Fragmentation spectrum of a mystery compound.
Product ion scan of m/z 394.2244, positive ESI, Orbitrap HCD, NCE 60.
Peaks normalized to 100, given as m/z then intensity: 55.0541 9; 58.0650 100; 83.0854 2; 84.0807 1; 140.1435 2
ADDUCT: [M+H]+
FORMULA: C22H27N5O2
NAME: Branaplam
SMILES: CC1(C)CC(Oc2ccc(-c3ccc(-c4cn[nH]c4)cc3O)nn2)CC(C)(C)N1
